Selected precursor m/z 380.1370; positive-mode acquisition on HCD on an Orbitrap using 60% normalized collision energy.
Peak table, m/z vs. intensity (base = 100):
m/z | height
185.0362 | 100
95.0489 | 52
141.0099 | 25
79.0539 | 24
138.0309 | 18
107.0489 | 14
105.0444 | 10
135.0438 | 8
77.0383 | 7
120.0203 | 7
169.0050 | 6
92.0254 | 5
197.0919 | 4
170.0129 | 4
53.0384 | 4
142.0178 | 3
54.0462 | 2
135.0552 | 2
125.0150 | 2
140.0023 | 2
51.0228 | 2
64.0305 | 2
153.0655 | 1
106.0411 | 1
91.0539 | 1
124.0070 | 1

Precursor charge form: [M+H]+
Ion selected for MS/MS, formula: C18H23ClN3O4+
Interpreted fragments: 185.0362 C9H10ClO2+, 141.0099 C7H6ClO+, 107.0489 C7H7O+
Determine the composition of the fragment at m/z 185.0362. C9H10ClO2+
Formula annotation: C18H22ClN3O4
Moieties: amide; methoxy; benzene ring; pyrazole; aryl chloride
Structure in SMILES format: COc1cc(CNC(=O)c2n[nH]c3c2CC(C)OC3C)cc(Cl)c1OC
